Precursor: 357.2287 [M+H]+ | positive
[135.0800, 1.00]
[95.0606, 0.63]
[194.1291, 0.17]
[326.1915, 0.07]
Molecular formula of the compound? C20H28N4O2. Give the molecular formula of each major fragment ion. 194.1291 C10H16N3O+; 135.0800 C9H11O+; 95.0606 C5H7N2+. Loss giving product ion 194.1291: C10H13NO. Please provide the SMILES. CC(NCC1CCC(=O)N(C)C1c1cnn(C)c1)c1cccc(CO)c1. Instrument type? Bruker timsTOF Pro 2. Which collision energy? 40 eV. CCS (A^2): 205.3.
